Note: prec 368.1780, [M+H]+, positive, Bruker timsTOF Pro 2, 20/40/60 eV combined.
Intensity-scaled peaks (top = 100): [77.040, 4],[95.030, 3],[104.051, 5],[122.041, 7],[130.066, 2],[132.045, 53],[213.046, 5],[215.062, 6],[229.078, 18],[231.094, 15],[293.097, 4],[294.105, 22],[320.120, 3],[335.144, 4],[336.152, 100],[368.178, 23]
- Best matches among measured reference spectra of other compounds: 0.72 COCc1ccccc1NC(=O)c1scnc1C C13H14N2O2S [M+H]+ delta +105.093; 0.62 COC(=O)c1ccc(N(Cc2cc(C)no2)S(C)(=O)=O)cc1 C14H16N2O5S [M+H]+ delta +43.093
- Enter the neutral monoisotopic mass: 367.1696
- What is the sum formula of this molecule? C21H22FN3O2
- Any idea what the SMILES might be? COCc1cccc(NC(=O)c2cnn(-c3ccc(F)cc3)c2C(C)C)c1
